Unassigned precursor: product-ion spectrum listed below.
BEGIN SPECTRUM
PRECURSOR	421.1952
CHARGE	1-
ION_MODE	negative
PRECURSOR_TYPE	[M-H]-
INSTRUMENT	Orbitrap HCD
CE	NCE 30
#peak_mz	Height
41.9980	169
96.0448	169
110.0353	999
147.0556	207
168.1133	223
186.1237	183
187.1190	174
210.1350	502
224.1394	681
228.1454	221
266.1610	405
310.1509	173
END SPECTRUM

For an [M-H]- ion, the uncharged species has mass 421.1952 + 1.0073 = 422.2025 Da.
Exam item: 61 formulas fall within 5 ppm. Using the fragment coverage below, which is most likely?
C15H28F2N8O2S +0.2 ppm, 100%
C17H26N8O5 -0.3 ppm, 100%
C16H32FN6O2PS -1.0 ppm, 100%
C18H27FN8OS +2.9 ppm, 100%
C14H27FN8O6 -3.0 ppm, 100%
Fragment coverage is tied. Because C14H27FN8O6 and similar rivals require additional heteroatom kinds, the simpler C17H26N8O5 is chosen (-0.3 ppm; RDBE 9).
Diagnostic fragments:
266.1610 C12H20N5O2-, loss of C5H5N3O3
228.1454 C9H18N5O2-, loss of C8H7N3O3
224.1394 C11H18N3O2-, loss of C6H7N5O3
186.1237 C8H16N3O2-, loss of C9H9N5O3
168.1133 C8H14N3O-, loss of C9H11N5O4
147.0556 C8H7N2O-, loss of C9H18N6O4
110.0353 C4H4N3O-, loss of C13H21N5O4
Structural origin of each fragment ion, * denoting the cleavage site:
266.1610 *C1C=CC(NC(=O)CC(N)CCN(C)C(=N)N)C(*)O1
110.0353 *n1ccc(N)nc1=O
Identity: Blasticidin S, C17H26N8O5, structure CN(CCC(N)CC(=O)NC1C=CC(n2ccc(N)nc2=O)OC1C(=O)O)C(=N)N.
Natural-product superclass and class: Carbohydrates / Nucleosides / Pyrimidine nucleos(t)ides
In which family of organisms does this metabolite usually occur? Streptomycetaceae
